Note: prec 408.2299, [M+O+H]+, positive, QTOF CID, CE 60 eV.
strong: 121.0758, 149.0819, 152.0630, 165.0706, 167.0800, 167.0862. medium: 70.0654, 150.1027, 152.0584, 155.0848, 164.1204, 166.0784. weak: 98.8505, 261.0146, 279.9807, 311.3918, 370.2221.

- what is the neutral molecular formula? C24H29N3O2
- What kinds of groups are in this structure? alcohol; tertiary amine; benzene ring; piperidine; pyrazole
- Molecular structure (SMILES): c1ccccc1C(OCC(O)CN1CCC(c2ccn[nH]2)CC1)c1ccccc1
